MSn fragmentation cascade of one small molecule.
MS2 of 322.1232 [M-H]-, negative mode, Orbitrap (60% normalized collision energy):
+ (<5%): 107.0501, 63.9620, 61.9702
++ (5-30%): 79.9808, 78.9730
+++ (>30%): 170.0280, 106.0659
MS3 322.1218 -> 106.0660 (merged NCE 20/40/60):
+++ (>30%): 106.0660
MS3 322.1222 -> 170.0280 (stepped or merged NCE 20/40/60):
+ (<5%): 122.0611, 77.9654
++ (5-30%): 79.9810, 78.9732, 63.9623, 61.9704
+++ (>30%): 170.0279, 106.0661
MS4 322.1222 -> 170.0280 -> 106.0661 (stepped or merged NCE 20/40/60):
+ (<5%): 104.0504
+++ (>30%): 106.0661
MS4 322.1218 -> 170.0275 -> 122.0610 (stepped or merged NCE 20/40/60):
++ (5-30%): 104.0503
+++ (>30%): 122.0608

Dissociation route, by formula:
C15H20N3O3S- -(C8H12N2O3S)-> C7H8N-
C15H20N3O3S- -(C8H12N2O)-> C7H8NO2S- -(O2S)-> C7H8N-
C15H20N3O3S- -(C8H12N2O)-> C7H8NO2S- -(OS)-> C7H8NO-
MolecularFormula: C15H21N3O3S. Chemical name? gliclazide. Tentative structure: Cc1ccc(S(=O)(=O)NC(=O)NN2CC3CCCC3C2)cc1.
